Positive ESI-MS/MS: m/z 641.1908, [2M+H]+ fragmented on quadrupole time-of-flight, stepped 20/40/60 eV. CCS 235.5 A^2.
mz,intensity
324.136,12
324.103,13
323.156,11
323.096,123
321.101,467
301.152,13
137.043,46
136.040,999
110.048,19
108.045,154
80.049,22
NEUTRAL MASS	320.0928
FORMULA	C16H17ClN2O3
FRAGMENTS	136.040 C7H6NO2+, 108.045 C6H6NO+
RDBE	9
GROUPS	amide; benzene ring; pyridine; aryl chloride
SMILES	CC(CNC(=O)Cn1ccccc1=O)Oc1ccc(Cl)cc1
NAME	N-[2-(4-chlorophenoxy)propyl]-2-(2-oxo-1,2-dihydropyridin-1-yl)acetamide
